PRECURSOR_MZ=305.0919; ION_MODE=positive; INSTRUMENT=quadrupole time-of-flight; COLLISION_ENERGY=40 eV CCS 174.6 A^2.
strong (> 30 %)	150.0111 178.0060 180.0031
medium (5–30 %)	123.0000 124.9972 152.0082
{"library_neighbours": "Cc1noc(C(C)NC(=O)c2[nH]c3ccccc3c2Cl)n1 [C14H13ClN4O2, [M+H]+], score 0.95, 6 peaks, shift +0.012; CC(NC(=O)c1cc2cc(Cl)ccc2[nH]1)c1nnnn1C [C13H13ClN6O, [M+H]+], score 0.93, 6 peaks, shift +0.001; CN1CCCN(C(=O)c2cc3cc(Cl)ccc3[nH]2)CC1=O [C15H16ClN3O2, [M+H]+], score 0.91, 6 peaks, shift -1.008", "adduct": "[M+H]+", "neutral_mass": "304.0839", "candidate_formulas": "C9H14FN6O3P (-0.9 ppm), C13H13ClN6O (+2.3 ppm), C12H20ClF3OS (-9.6 ppm); 65 CHNOPSFCl formulas within 10 ppm", "formula": "C13H13ClN6O", "fragments": "178.0060 C9H5ClNO+; 150.0111 C8H5ClN+", "smiles": "CC(NC(=O)c1cc2ccc(Cl)cc2[nH]1)c1nnnn1C"}
